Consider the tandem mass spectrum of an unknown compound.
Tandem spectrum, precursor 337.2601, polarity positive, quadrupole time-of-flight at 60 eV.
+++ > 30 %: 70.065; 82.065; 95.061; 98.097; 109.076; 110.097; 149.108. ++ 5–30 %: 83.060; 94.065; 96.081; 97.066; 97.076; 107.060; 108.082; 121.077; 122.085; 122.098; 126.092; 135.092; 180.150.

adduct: [M+H]+
formula: C18H32N4O2
smiles: COC1(CNCC2CCCN(C)C2c2cncn2C)CCOCC1
